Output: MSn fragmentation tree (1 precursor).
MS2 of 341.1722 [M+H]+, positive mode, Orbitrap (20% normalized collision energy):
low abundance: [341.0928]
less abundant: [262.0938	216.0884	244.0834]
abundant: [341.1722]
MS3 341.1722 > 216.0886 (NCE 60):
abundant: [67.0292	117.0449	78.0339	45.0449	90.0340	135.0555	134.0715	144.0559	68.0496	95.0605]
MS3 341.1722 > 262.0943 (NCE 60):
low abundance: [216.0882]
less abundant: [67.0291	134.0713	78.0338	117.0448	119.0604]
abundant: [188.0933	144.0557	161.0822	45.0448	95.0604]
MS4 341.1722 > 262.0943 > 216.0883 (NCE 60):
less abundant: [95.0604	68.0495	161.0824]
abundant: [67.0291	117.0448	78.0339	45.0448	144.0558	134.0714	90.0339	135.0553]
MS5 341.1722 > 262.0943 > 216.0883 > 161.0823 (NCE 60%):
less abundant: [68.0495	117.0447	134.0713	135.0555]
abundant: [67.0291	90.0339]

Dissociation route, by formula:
C17H21N6O2+ -(C7H11NO)-> C10H10N5O+
C17H21N6O2+ -(C3H11O2)-> C14H10N6+
Molecular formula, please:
C17H20N6O2
Tentative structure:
c1(C)cc(Nc2cc(N)ncn2)c(=O)n2c1C(=O)NC21CCCCC1
What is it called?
Tomivosertib
